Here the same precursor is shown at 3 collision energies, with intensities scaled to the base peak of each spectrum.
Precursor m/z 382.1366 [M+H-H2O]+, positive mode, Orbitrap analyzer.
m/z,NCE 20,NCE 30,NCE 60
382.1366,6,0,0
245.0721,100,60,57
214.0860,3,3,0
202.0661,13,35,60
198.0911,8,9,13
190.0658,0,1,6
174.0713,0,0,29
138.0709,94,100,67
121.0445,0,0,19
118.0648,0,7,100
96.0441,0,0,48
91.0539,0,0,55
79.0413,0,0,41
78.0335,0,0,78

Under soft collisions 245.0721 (C13H10FN2O2+) leads; under hard collisions 118.0648 (C8H8N+) leads.
Fragments: 245.0721 C13H10FN2O2+, 202.0661 C12H9FNO+, 174.0713 C11H9FN+, 138.0709 C8H9FN+, 121.0445 C8H6F+, 118.0648 C8H8N+, 96.0441 C5H6NO+, 91.0539 C7H7+
Formula: C21H19F2N3O3
Smiles: c1cc(CNC(=O)NCC(O)c2ccc(F)cc2)cc(F)c1Oc1cccnc1
